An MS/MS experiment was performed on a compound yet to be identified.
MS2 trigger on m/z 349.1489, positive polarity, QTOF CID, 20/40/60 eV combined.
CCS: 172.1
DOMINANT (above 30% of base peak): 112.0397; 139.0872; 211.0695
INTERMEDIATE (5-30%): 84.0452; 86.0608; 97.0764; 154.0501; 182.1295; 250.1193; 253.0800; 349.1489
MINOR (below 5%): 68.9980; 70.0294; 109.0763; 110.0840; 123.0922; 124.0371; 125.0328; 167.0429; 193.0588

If [M+H]+ is correct, the neutral compound is 349.1489 - 1.0073 = 348.1416 Da.
10 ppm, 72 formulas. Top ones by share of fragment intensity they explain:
C14H19F3N4O3 +2.0 ppm, 100%
C12H16N10O3 +2.7 ppm, 100%
C16H20N4O5 -5.0 ppm, 100%
C12H16N10O3 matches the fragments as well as C14H19F3N4O3; still, the formula is C14H19F3N4O3 (+2.0 ppm, RDBE 6).
Fragment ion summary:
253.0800 C9H12F3N2O3+, loss of C5H8N2
250.1193 C12H16N3O3+, loss of C2H4F3N
211.0695 C7H10F3N2O2+, loss of C7H10N2O
154.0501 C7H8NO3+, loss of C7H12F3N3
139.0872 C7H11N2O+, loss of C7H9F3N2O2
112.0397 C5H6NO2+, loss of C9H14F3N3O
97.0764 C5H9N2+, loss of C9H11F3N2O3
86.0608 C4H8NO+, loss of C10H12F3N3O2
84.0452 C4H6NO+, loss of C10H14F3N3O2
Substructure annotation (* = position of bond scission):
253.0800 *C1COCCN1C(=O)CC(=O)NCC(F)(F)F
250.1193 *C(=O)CC(=O)N1CCOCC1c1c(C)n[nH]c1C
211.0695 *CCN(*)C(=O)CC(=O)NCC(F)(F)F
154.0501 *C(=O)CC(=O)N1CCOCC1*
The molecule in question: 3-[3-(3,5-dimethyl-1H-pyrazol-4-yl)morpholin-4-yl]-3-oxo-N-(2,2,2-trifluoroethyl)propanamide (C14H19F3N4O3), SMILES C(=O)(CC(=O)NCC(F)(F)F)N1CCOCC1c1c(C)n[nH]c1C.
